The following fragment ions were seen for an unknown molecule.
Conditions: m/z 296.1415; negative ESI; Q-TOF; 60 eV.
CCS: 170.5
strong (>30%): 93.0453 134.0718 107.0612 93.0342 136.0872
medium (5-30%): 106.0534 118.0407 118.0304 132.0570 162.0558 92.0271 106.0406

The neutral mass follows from [M-H]- as 296.1415 + 1.0073 = 297.1488 Da.
Mass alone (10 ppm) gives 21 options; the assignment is C17H19N3O2, error +3.5 ppm, RDBE 10.
Diagnostic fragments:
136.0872 C7H10N3-, loss of C10H8O2
134.0718 C7H8N3-, loss of C10H10O2
107.0612 C6H7N2-, loss of C11H11NO2
93.0453 C5H5N2-, loss of C12H13NO2
93.0342 C6H5O-, loss of C11H13N3O
Observed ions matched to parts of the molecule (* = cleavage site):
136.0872 *N1CCC(c2ncc[nH]2)C1
134.0718 *N1CCC(c2ncc[nH]2)C1
93.0342 *Oc1ccccc1*
Correct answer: C=CCOc1ccccc1C(=O)N1CCC(c2ncc[nH]2)C1 with formula C17H19N3O2
